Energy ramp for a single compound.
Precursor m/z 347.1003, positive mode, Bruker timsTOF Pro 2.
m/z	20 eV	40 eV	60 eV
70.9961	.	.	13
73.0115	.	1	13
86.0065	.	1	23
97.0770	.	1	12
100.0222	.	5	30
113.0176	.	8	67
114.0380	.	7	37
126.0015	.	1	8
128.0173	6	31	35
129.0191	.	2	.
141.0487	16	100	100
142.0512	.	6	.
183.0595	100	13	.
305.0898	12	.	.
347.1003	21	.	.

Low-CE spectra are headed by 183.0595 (C8H11N2OS+); high-CE spectra are headed by 141.0487 (C6H9N2S+).
ADDUCT	[M+H]+
FRAGMENTS	305.0898 C14H17N4S2+; 183.0595 C8H11N2OS+; 141.0487 C6H9N2S+; 113.0176 C4H5N2S+; 100.0222 C4H6NS+; 86.0065 C3H4NS+
FORMULA	C16H18N4OS2
SMILES	CCN(C(C)=O)c1nc(CSc2nc(C)cc(C)c2C#N)cs1
